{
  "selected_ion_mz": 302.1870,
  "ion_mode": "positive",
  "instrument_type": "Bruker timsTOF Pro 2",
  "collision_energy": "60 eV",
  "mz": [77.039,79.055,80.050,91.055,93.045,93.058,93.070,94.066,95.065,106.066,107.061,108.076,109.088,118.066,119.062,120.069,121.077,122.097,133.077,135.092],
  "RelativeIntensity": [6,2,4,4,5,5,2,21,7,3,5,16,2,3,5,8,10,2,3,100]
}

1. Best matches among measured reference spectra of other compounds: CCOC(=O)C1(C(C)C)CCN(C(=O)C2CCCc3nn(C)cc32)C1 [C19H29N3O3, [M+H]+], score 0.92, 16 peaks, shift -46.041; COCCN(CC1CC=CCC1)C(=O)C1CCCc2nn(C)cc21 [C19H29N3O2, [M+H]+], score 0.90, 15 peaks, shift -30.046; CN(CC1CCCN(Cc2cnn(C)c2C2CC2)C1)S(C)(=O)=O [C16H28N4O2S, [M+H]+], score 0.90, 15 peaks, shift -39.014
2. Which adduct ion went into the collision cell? [M+H]+
3. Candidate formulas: C10H23N9S (0.0 ppm), C17H23N3O2 (+2.3 ppm), C15H28NO3P (-3.2 ppm), C14H27ClF3N (+4.4 ppm), C12H23F4N3O (+6.6 ppm); 15 CHNOPSFCl formulas within 10 ppm
4. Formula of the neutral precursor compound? C17H23N3O2
5. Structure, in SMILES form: Cn1cc2c(n1)CCCC2C(=O)N1CC2CC3CC2C1C3O
